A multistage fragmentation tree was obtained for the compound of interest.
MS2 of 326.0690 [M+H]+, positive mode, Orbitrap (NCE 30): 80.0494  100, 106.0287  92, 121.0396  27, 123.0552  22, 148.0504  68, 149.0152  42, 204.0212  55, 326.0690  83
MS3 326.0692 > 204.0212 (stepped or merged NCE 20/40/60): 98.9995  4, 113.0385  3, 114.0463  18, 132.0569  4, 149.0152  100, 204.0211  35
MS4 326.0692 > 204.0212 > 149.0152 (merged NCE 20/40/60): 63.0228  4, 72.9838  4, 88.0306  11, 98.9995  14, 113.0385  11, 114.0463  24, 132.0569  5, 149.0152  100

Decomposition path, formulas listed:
C17H13ClN3O2+ -(C6H6N2O)-> C11H7ClNO+ -(C2HNO)-> C9H6Cl+
FORMULA: C17H12ClN3O2
SMILES: n1cccc(C(=O)NN=Cc2ccc(-c3ccc(Cl)cc3)o2)c1
